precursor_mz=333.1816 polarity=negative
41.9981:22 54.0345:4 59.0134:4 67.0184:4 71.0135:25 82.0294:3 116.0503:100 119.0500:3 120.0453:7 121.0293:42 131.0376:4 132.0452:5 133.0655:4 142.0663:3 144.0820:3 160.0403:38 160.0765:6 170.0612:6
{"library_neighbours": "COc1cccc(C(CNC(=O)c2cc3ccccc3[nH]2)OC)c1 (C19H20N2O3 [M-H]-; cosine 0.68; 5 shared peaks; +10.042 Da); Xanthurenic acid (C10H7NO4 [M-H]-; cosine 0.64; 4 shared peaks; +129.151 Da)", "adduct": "[M-H]-", "candidate_formulas": "C18H26N2O4 (-1.1 ppm), C19H27FN2S (+2.9 ppm), C18H29ClF2O (+4.1 ppm); 14 CHNOPSFCl formulas within 5 ppm", "formula": "C18H26N2O4", "rdbe": "7", "smiles": "CCCN(CCC)C(=O)C(CCC(=O)O)NC(=O)c1ccccc1", "name": "proglumide", "instrument": "Orbitrap ID-X", "collision_energy": "60% (normalized)"}
